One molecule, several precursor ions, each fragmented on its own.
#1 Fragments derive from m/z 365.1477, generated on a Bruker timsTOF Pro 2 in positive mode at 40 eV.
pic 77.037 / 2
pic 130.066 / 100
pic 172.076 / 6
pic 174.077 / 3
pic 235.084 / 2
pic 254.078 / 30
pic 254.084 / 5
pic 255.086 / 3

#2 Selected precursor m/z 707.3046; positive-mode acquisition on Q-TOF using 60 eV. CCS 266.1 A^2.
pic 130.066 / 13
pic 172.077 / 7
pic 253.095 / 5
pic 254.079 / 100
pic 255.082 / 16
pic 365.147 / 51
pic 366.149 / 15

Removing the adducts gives 342.1585 from 365.1477 as [M+Na]+, 342.1577 from 707.3046 as [2M+Na]+.
FORMULA	C19H22N2O4
FRAGMENTS	from the [M+Na]+ precursor, 254.078 C13H13NNaO3+, 172.076 C11H10NO+, 130.066 C9H8N+
SMILES	CC(=O)N1C=Cc2ccccc2C1CC(=O)NC1(C(=O)O)CCCC1
